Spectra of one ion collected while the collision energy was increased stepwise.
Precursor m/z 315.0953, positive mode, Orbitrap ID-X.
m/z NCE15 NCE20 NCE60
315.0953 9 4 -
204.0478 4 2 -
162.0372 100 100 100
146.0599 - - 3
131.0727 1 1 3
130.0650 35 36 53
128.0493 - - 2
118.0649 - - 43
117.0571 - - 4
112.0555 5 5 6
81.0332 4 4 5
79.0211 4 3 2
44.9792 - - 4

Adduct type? [M+H]+. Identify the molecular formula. C17H15FN2OS. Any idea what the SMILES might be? Cc1[nH]c2ccccc2c1SCC(=O)Nc1ccc(F)cc1.
